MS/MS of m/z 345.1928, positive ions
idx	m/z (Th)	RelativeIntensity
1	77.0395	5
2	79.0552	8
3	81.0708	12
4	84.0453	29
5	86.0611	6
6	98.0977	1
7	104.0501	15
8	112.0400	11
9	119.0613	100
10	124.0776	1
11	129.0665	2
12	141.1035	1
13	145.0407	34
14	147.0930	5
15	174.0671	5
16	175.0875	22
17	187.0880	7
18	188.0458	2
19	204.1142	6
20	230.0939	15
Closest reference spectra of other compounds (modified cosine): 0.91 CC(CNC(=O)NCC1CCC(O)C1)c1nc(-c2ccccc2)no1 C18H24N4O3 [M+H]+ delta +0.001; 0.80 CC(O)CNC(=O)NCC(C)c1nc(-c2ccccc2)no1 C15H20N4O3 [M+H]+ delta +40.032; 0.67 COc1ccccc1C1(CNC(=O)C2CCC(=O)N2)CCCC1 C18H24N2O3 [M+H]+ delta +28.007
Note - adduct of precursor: [M+H]+
Formula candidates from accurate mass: C18H24N4O3 (+2.0 ppm), C16H21FN8 (-5.2 ppm), C12H29ClN4O5 (+8.4 ppm); 43 CHNOPSFCl formulas within 10 ppm
Assigned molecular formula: C18H24N4O3
What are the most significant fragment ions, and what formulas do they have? 230.0939 C12H12N3O2+, 175.0875 C10H11N2O+, 145.0407 C8H5N2O+, 119.0613 C7H7N2+, 84.0453 C4H6NO+
Suggested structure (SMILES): CC(CNC(=O)NCCC1(O)CCC1)c1nc(-c2ccccc2)no1
Instrument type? Bruker timsTOF Pro 2
Collision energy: 40 eV
Collision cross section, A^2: 185.9
